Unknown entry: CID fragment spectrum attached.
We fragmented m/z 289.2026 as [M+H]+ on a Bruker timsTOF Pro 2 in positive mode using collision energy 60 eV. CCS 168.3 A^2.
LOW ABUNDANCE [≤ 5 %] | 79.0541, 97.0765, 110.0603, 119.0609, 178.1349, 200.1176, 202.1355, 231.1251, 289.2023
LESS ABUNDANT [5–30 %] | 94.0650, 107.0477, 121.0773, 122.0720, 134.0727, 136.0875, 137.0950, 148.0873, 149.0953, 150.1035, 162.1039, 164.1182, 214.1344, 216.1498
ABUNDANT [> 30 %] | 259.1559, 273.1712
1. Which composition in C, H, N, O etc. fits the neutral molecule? C16H24N4O
2. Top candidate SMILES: CC(C)(C)c1nccc(N2CCCC3(CNC(=O)C3)C2)n1
